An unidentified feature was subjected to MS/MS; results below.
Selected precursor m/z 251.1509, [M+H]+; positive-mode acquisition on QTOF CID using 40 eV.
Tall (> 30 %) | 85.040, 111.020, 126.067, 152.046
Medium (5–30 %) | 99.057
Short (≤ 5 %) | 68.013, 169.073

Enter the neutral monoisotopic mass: 250.1430. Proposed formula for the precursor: C12H19N4O2+. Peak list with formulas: 169.073 C6H9N4O2+; 152.046 C6H6N3O2+; 126.067 C5H8N3O+. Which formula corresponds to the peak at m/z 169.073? C6H9N4O2+. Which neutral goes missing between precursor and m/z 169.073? C6H10. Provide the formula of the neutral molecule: C12H18N4O2. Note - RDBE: 6. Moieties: methoxy, urea, pyrimidine. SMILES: c1nc(NC(=O)NCC2(CC)CC2)cc(OC)n1.
